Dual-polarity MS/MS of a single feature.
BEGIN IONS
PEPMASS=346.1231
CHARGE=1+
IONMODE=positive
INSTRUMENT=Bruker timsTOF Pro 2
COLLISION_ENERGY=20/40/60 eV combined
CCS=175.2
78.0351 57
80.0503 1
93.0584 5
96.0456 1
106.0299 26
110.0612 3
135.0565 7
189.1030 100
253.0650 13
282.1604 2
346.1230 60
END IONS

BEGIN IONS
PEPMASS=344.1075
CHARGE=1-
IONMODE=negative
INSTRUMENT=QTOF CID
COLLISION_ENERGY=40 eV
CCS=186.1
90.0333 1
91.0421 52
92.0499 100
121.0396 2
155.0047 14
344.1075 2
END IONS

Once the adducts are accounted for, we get 345.1158 from 346.1231 as [M+H]+; 345.1148 from 344.1075 as [M-H]-.
Formula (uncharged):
C17H19N3O3S
What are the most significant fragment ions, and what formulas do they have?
from the [M-H]- precursor, 155.0047 C6H5NO2S-, 92.0499 C6H6N-
Predicted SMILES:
c1cccc(NS(=O)(=O)C2CCCN(C(=O)c3ccccn3)C2)c1
